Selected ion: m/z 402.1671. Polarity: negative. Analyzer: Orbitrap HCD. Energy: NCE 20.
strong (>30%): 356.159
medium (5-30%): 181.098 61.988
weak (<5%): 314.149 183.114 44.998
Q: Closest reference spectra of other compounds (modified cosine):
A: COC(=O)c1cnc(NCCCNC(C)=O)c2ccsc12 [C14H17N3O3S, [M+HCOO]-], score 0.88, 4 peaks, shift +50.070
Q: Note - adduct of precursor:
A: [M+HCOO]-
Q: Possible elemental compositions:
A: C19H23N3O4 (+0.1 ppm), C19H29ClFNS (-1.2 ppm), C14H26F3N3O2S (-2.5 ppm), C16H24FN3O5 (-3.1 ppm), C20H19N7 (-3.6 ppm); 26 CHNOPSFCl formulas within 5 ppm
Q: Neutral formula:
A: C19H23N3O4
Q: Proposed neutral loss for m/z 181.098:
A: C11H11NO4
Q: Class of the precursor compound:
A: Organoheterocyclic compounds > Indoles and derivatives > Pyrroloindoles
Q: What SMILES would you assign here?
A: CC(=O)N1c2ccccc2C2(O)CC3C(=O)NC(CC(C)C)C(=O)N3C12
Q: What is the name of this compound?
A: Protubonine A
